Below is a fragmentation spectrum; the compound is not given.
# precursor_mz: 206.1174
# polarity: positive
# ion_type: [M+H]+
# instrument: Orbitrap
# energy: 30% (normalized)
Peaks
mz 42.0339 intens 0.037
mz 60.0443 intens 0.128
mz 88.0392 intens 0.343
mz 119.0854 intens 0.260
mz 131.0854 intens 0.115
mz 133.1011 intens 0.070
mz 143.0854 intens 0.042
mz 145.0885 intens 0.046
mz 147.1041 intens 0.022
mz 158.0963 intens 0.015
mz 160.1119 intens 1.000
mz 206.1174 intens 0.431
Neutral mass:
205.1103
Calculated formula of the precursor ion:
C12H16NO2+
Give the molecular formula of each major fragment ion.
160.1119 C11H14N+, 145.0885 C10H11N+, 143.0854 C11H11+, 133.1011 C10H13+, 131.0854 C10H11+, 119.0854 C9H11+, 88.0392 C3H6NO2+, 60.0443 C2H6NO+
Which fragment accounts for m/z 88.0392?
C3H6NO2+
Which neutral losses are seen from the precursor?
CH2O2 (formic acid (or H2O + CO)) to 160.1119; C2H5NO2 (glycine) to 131.0854
Top-ranked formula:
C12H15NO2
From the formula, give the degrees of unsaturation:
6
Functional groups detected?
carboxylic acid, tertiary amine, benzene ring
Proposed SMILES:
Cc1cccc2c1CCN(CC(=O)O)C2
